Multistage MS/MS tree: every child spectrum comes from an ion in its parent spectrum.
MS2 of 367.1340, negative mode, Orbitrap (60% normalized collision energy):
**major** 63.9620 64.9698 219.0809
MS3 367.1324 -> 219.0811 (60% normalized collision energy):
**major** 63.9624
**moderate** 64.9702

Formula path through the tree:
C17H23N2O5S- -(C9H8O2)-> C8H15N2O3S-
What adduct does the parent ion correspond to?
[M-H]-
Top-ranked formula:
C17H24N2O5S
Please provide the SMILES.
Cc1cc(S(=O)(=O)N2CCC3OCCN(C)C3C2)cc(C(=O)O)c1C
